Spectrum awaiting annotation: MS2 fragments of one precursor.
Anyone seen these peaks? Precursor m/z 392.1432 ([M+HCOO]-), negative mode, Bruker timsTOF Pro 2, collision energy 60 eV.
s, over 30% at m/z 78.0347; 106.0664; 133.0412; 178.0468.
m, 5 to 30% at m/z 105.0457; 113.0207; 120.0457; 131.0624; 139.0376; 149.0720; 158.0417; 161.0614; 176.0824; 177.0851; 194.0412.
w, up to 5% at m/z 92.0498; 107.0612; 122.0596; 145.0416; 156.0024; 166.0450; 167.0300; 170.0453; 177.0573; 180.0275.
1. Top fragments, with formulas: 178.0468 C10H6F2N-; 176.0824 C9H10N3O-; 149.0720 C8H9N2O-; 133.0412 C7H5N2O-; 78.0347 C5H4N-
2. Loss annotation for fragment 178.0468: C9H14N2O4
3. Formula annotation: C18H19F2N3O2
4. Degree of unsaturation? 10
5. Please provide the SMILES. O=C(CN1CC(O)CC1c1ccc(F)c(F)c1)NCc1cccnc1
6. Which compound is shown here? 2-[2-(3,4-difluorophenyl)-4-hydroxypyrrolidin-1-yl]-N-[(pyridin-3-yl)methyl]acetamide
